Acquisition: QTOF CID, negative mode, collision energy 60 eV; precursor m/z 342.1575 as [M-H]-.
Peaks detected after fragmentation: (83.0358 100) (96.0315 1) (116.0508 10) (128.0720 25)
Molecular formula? C17H21N5O3. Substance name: 1-[2-(5-methyl-1H-1,2,3,4-tetrazol-1-yl)-3-phenylpropanoyl]piperidine-3-carboxylic acid. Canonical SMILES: Cc1nnnn1C(Cc1ccccc1)C(=O)N1CCCC(C(=O)O)C1.
